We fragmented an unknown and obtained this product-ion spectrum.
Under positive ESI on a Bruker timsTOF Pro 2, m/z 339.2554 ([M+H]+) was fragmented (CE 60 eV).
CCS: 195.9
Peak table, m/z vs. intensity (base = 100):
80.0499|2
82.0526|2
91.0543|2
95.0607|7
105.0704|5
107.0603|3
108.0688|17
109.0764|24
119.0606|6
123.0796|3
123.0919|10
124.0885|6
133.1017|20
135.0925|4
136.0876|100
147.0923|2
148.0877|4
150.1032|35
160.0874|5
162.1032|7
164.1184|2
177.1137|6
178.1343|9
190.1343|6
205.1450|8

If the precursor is [M+H]+, then M = 339.2554 - 1.0073 = 338.2481 Da.
Got 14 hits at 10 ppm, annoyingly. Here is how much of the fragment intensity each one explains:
C18H31FN4O -0.2 ppm, 98%
C21H30N4 +3.2 ppm, 98%
C18H34N4S -6.8 ppm, 96%
Parsimony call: C21H30N4 (+3.2 ppm, RDBE 9) beats C18H31FN4O, which covers the fragments equally but needs more heteroatom kinds.
Interpretation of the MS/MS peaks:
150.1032 C8H12N3+, loss of C13H19N
136.0876 C7H10N3+, loss of C14H21N
133.1017 C10H13+, loss of C11H18N4
109.0764 C6H9N2+, loss of C15H22N2
108.0688 C6H8N2+, loss of C15H23N2
It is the C21H30N4 compound drawn as Cc1cc(N2CCC(NCc3cc(C)c(C)cc3C)CC2)nc(C)n1.
